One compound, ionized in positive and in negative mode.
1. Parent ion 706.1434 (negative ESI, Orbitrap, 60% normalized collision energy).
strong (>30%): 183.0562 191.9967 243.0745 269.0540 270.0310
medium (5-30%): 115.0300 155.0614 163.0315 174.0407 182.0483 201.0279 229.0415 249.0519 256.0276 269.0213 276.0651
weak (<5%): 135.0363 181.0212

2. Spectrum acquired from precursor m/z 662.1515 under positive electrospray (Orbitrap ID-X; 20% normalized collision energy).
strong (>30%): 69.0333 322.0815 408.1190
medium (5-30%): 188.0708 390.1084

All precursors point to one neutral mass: 661.1452 from 706.1434 as [M+HCOO]-, 661.1442 from 662.1515 as [M+H]+.
Empirical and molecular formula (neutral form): C32H23ClF3N7O4. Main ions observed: from the [M+H]+ precursor, 69.0333 C4H5O+. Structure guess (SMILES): O=C(Nc1cccc(-c2nc(-c3ccc(NC(=O)c4cccnc4)cc3Cl)no2)c1)Nc1ccc(NC(=O)C2CC2)c(C(F)(F)F)c1. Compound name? EGFR-IN-8.
